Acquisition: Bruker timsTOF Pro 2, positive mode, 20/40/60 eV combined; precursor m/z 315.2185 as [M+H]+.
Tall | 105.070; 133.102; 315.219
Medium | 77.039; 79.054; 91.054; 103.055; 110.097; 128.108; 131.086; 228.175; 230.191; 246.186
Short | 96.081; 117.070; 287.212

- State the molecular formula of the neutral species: C18H26N4O
- SMILES: C(Cc1ccccc1CC)N1CCCC(O)(Cn2ccnn2)C1
